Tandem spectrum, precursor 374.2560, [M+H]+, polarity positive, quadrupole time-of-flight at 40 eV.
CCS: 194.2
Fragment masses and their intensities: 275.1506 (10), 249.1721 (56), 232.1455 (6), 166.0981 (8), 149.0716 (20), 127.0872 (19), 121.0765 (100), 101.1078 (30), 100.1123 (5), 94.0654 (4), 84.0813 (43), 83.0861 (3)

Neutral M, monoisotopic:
373.2478
Precursor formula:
C20H32N5O2+
Which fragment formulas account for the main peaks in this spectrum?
249.1721 C13H21N4O+, 149.0716 C8H9N2O+, 121.0765 C7H9N2+, 101.1078 C5H13N2+, 84.0813 C5H10N+
Give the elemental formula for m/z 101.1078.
C5H13N2+
Going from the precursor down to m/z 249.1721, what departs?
C7H11NO
Are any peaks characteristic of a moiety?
84.0813 = tetrahydropyridinium (piperidine type)
Suggest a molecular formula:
C20H31N5O2
RDBE:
8
Which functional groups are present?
amide, urea, piperidine, pyrazole
Structural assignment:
O=C(NC1CCCCC1)NC1CCN(C(=O)C2CCc3cn[nH]c3C2)CC1
